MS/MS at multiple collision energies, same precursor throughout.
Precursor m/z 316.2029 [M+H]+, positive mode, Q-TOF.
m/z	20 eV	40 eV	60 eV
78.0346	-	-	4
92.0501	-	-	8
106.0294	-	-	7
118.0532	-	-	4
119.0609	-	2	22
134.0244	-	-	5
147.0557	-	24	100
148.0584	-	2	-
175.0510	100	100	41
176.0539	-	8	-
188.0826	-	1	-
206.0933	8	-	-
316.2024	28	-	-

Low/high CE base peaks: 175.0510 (C9H7N2O2+) / 147.0557 (C8H7N2O+).
1. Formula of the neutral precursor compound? C18H25N3O2
2. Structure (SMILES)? CN(C(=O)c1cn(C)nc1-c1ccoc1)C1CCC(C)(C)CC1
